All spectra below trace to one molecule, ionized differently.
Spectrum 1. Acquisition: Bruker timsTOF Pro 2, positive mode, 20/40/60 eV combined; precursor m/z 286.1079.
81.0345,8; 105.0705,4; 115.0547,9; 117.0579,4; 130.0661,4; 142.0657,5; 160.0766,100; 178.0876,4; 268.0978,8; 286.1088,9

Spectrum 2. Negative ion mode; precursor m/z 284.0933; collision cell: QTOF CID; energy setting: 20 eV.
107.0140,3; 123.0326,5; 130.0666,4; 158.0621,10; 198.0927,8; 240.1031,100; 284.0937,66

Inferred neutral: 285.1006 from 286.1079 as [M+H]+, 285.1006 from 284.0933 as [M-H]-
{"formula": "C16H15NO4", "fragments": "from the [M-H]- precursor, 240.1031 C15H14NO2-; 198.0927 C13H12NO-; 158.0621 C10H8NO-; 130.0666 C9H8N-; 123.0326 C6H5NO2-", "smiles": "O=C(O)c1cccc2c1CN(C(=O)Cc1ccoc1)CC2"}
